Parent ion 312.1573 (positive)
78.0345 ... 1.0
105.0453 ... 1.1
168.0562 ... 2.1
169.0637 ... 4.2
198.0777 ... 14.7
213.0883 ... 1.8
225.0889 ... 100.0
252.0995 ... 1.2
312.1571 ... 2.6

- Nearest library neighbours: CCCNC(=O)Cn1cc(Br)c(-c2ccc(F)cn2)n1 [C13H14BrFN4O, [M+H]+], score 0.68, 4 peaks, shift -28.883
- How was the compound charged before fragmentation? [M+H]+
- Identify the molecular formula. C15H17N7O
- Assigned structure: CC(C)NC(=O)CNc1ccc2nnc(-c3ccccn3)n2n1
- Identified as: N-(propan-2-yl)-2-{[3-(pyridin-2-yl)-[1,2,4]triazolo[4,3-b]pyridazin-6-yl]amino}acetamide
- Which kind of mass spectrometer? Bruker timsTOF Pro 2
- CE: 40 eV
- CCS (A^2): 171.1
